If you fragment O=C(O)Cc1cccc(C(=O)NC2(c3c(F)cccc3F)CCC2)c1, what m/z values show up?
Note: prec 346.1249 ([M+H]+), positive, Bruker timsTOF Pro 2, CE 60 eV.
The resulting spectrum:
79.055 4
91.055 17 C7H7+
106.066 4 C7H8N+
119.030 4
127.036 100 C7H5F2+
134.061 14
139.036 4 C8H5F2+
163.042 3
